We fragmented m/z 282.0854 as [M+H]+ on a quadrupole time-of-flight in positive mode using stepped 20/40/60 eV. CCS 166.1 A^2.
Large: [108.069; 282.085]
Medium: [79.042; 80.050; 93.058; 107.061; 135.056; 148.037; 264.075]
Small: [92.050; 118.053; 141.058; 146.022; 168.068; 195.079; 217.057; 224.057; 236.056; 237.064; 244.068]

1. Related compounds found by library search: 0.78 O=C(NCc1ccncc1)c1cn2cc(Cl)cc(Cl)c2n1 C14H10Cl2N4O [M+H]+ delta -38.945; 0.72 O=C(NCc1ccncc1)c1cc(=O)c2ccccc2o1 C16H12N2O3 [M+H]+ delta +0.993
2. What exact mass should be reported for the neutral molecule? 281.0776
3. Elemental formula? C13H10F3N3O
4. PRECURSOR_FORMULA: C13H11F3N3O+
5. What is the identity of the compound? N-[(pyridin-4-yl)methyl]-5-(trifluoromethyl)pyridine-2-carboxamide
6. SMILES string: C(=O)(NCc1ccncc1)c1ccc(C(F)(F)F)cn1
